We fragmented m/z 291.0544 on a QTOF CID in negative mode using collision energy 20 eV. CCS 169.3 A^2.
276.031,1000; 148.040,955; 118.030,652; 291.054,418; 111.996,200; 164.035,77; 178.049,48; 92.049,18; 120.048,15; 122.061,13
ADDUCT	[M-H]-
NEUTRAL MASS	292.0615
CANDIDATE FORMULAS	C14H13ClN2O3 (+0.7 ppm), C9H10F2N4O5 (-0.9 ppm), C13H5FN8 (-1.5 ppm), C12H18ClO4P (-5.0 ppm), C9H19ClFO5P (-8.9 ppm); 60 CHNOPSFCl formulas within 10 ppm
FORMULA	C14H13ClN2O3
NEUTRAL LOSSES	CH3 (a methyl radical) to 276.031
SMILES	COc1ccc(NC(=O)c2ccncc2Cl)cc1CO
